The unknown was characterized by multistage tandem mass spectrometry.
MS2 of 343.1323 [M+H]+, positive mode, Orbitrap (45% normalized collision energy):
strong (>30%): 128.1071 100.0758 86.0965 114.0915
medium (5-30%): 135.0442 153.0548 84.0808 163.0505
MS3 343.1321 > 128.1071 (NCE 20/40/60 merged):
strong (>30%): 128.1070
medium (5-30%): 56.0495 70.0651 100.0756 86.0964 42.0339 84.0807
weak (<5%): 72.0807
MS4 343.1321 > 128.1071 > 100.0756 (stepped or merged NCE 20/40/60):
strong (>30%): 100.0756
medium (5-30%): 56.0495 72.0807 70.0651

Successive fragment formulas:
C15H23N2O5S+ -(C8H9NO4S)-> C7H14NO+ -(C2H4)-> C5H10NO+
Suggest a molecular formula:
C15H22N2O5S
Compound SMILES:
O=S(=O)(NCCN1CCCOCC1)c1ccc(C(=O)O)cc1C
